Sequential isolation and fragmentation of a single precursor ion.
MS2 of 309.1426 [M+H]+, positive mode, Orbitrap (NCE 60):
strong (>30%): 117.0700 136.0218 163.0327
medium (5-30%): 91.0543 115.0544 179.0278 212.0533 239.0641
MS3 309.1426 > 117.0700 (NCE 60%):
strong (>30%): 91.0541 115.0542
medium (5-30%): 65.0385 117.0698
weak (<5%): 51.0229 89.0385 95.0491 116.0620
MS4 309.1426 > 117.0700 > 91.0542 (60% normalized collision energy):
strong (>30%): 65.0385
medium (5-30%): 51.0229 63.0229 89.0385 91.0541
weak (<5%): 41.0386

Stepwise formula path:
C19H21N2S+ -(C10H12N2S)-> C9H9+ -(C2H2)-> C7H7+
formula	C19H20N2S
smiles	CC(C)C1CN2C(=NC1c1ccccc1)Sc1ccccc12
